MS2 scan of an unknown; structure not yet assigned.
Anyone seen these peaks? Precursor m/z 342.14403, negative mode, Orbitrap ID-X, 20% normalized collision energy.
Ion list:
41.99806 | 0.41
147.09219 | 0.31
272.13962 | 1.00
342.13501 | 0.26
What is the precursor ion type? [M-H]-
Main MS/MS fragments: 272.13962 C15H18N3O2-, 147.09219 C9H11N2-, 41.99806 CNO-
What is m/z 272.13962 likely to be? C15H18N3O2-
Formula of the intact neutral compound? C16H20F3N3O2
rdbe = 7
Detected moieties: alcohol, urea, pyridine, piperidine, trifluoromethyl
Output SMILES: OC1(C(F)(F)F)CCN(C(=O)Nc2ccc(C3CCC3)cn2)CC1
Compound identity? N-(5-cyclobutylpyridin-2-yl)-4-hydroxy-4-(trifluoromethyl)piperidine-1-carboxamide
